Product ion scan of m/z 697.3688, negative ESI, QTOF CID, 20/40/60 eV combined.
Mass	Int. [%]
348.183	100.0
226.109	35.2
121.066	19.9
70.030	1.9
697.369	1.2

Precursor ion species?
[2M-H]-
Determine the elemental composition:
C19H27NO5
MS2 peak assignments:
348.183 C19H26NO5-; 226.109 C11H16NO4-; 121.066 C8H9O-
Structural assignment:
Cc1ccc(C)c(OCCC(=O)NCC(C(=O)O)C2CCOCC2)c1
